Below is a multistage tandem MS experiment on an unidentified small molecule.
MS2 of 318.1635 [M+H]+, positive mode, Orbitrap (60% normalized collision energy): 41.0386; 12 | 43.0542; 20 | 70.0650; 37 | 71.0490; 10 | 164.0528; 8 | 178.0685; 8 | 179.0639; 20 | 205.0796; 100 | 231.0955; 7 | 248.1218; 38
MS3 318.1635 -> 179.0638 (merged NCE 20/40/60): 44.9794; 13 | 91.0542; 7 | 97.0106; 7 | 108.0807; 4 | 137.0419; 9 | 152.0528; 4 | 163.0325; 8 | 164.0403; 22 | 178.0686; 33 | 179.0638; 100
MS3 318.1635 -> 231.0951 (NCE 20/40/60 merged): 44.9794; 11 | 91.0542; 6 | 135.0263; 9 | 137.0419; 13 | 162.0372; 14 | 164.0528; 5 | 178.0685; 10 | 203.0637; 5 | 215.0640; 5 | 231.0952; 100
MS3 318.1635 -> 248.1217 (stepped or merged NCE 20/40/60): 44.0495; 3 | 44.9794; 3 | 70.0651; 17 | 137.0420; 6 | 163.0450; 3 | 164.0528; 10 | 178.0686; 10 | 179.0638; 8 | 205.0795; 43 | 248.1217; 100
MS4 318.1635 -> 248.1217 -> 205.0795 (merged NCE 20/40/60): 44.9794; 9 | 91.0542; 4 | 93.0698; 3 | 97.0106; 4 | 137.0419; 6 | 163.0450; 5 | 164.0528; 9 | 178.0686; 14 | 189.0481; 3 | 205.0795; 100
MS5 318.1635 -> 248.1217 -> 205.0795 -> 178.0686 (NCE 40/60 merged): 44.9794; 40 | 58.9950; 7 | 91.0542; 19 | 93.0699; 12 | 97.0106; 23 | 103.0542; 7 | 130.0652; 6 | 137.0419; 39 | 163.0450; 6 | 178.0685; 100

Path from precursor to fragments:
C17H24N3OS+ -(C8H13NO)-> C9H11N2S+
C17H24N3OS+ -(C4H9NO)-> C13H15N2S+
C17H24N3OS+ -(C4H6O)-> C13H18N3S+ -(C2H5N)-> C11H13N2S+ -(CHN)-> C10H12NS+
Formula	C17H23N3OS
Smiles	CCCC(=O)N1CCN(c2nc3cc(C)cc(C)c3s2)CC1
